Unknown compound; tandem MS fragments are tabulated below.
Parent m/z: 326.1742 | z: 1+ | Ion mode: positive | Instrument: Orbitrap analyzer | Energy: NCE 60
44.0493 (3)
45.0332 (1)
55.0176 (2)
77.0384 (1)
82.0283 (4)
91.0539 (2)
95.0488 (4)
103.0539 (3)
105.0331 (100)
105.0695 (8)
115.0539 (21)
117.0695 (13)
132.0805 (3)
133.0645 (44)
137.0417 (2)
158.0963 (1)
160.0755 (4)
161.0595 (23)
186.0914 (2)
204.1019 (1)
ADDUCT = [M+H]+
FORMULA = C20H23NO3
SMILES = Cc1cccc(C)c1OCCNC(=O)CCC(=O)c1ccccc1
